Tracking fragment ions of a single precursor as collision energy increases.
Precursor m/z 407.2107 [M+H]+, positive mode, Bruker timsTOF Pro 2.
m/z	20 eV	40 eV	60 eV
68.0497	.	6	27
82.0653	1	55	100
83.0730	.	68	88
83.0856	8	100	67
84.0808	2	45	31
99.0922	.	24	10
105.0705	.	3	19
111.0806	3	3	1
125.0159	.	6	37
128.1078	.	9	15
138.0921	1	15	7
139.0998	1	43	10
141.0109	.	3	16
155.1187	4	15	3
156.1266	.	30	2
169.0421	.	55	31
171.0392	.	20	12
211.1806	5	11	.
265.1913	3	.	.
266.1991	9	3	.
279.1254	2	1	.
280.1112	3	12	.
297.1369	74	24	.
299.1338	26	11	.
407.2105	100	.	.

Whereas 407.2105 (C22H32ClN2O3+) is the most intense fragment under gentle conditions, 82.0653 (C5H8N+) prevails under harsh ones.
Fragments: 297.1369 C15H22ClN2O2+, 211.1806 C12H23N2O+, 169.0421 C9H10ClO+, 156.1266 C8H16N2O+, 155.1187 C8H15N2O+, 141.0109 C7H6ClO+, 139.0998 C8H13NO+, 138.0921 C8H12NO+
Formula: C22H31ClN2O3
Smiles: Cc1cc(Cl)ccc1OC(C)C(=O)N1CCC(NC(=O)C2CCCCC2)CC1
Name: N-{1-[2-(4-chloro-2-methylphenoxy)propanoyl]piperidin-4-yl}cyclohexanecarboxamide
